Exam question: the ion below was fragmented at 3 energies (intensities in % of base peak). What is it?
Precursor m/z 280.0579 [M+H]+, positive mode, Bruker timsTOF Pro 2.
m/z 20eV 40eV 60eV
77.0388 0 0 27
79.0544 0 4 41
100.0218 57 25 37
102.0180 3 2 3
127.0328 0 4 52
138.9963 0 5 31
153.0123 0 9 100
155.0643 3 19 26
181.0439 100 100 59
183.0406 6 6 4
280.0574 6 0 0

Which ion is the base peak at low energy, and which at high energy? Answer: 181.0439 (C8H9N2OS+) and 153.0123 (C6H5N2OS+), respectively.
Formula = C12H13N3OS2
Smiles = O=C(Nc1ccsc1)Nc1nc2c(s1)CCCC2
